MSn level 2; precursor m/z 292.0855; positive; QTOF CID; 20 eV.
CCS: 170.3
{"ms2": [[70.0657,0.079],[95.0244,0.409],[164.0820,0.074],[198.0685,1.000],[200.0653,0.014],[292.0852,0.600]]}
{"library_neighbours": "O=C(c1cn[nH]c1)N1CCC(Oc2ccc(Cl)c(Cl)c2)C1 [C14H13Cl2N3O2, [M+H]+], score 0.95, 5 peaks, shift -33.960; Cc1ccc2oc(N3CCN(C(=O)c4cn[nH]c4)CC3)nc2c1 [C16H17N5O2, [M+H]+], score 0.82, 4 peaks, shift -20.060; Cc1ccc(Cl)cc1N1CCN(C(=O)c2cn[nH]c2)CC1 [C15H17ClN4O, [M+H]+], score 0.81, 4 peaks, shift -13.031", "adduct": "[M+H]+", "formula": "C14H14ClN3O2", "precursor_ion": "C14H15ClN3O2+", "smiles": "O=C(c1cn[nH]c1)N1CCC(Oc2cccc(Cl)c2)C1"}
